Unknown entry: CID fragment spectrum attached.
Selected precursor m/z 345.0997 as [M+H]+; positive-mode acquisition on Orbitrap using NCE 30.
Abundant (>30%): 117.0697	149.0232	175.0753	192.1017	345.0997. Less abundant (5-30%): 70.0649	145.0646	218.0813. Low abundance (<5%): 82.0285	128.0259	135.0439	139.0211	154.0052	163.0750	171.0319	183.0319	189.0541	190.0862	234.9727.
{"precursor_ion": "C18H18ClN2O3+", "diagnostic_ions": "70.0649 = pyrrolinium (proline/pyrrolidine immonium)", "formula": "C18H17ClN2O3", "rdbe": "11", "groups": "urea, benzene ring, pyrrolidine, aryl chloride", "smiles": "O=C(Nc1ccccc1Cl)N1CCC(c2ccc3c(c2)OCO3)C1"}
